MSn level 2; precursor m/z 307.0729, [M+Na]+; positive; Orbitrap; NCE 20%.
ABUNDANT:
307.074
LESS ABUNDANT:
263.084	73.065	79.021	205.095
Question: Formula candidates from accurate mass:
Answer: C20H12O2 (-0.2 ppm), C12H13F5O2 (+0.4 ppm), C10H10F2N6O2 (+1.2 ppm), C12H16N2O4S (+2.1 ppm), C15H13ClN4 (+2.8 ppm); 22 CHNOPSFCl formulas within 5 ppm
Question: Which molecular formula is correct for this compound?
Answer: C12H16N2O4S
Question: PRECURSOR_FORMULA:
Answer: C12H16N2NaO4S+
Question: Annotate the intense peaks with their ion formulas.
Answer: 263.084 C11H16N2NaO2S+; 73.065 C4H9O+
Question: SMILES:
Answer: O=C(O)c1csc(CCNC(=O)C2CCCCO2)n1
